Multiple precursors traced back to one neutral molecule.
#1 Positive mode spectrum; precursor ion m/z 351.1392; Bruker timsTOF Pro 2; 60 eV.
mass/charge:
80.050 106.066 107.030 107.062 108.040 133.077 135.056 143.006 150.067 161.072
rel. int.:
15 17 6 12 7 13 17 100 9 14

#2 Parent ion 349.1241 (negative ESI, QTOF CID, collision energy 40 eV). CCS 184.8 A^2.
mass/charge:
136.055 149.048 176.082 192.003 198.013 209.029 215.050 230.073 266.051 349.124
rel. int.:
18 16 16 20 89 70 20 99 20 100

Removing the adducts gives 350.1319 from 351.1392 as [M+H]+, 350.1314 from 349.1241 as [M-H]-.
Neutral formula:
C17H20ClFN4O
Fragmentation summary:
from the [M-H]- precursor, 266.051 C12H10ClFN3O-; 230.073 C12H9FN3O-; 198.013 C9H6ClFNO-; 176.082 C9H10N3O-; 136.055 C8H7FN-
Propose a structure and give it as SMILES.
CN(Cc1ccc(F)cc1Cl)C(=O)c1cn[nH]c1C1CCCCN1
Name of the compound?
N-[(2-chloro-4-fluorophenyl)methyl]-N-methyl-5-(piperidin-2-yl)-1H-pyrazole-4-carboxamide
